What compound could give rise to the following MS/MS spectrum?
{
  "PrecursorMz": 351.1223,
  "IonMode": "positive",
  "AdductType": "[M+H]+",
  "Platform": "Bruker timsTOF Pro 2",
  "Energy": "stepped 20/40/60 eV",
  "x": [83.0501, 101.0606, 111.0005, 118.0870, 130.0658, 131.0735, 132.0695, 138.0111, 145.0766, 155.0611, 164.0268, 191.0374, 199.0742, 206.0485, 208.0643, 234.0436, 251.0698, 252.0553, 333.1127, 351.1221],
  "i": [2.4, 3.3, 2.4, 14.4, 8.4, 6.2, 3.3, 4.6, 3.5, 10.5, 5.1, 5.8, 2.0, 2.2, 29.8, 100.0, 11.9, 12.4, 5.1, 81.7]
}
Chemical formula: C16H19ClN4O3. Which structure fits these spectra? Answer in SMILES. Cc1cn(-c2ccccc2Cl)nc1NC(=O)NC1(CO)CCOC1.
